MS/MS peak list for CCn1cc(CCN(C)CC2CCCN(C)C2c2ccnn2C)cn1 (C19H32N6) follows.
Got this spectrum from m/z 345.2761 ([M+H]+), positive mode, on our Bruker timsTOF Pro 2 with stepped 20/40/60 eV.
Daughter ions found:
92.050 2 C6H6N+
95.061 28 C5H7N2+
122.061 3
123.092 100 C7H11N2+
137.108 2 C8H13N2+
166.135 79 C9H16N3+
192.151 6 C11H18N3+
345.277 21 C19H33N6+
CCS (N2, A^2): 181.9
